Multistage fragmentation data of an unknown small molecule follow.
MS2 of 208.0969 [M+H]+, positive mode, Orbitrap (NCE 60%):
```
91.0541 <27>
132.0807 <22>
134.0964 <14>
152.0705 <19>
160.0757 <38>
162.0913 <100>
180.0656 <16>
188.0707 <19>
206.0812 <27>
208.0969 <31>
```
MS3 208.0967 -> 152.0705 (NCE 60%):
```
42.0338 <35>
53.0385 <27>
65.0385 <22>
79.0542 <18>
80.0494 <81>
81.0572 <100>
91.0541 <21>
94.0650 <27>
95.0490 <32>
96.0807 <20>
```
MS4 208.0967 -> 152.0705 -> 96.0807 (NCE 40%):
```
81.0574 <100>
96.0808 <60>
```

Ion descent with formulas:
C11H14NO3+ -(C3H4O)-> C8H10NO2+ -(C2O2)-> C6H10N+
1. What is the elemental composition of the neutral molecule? C11H13NO3
2. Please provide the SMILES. c1(C(=O)O)cn(C)c(=O)c2c1CCCC2
3. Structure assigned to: 2-methyl-1-oxo-1,2,5,6,7,8-hexahydroisoquinoline-4-carboxylic acid
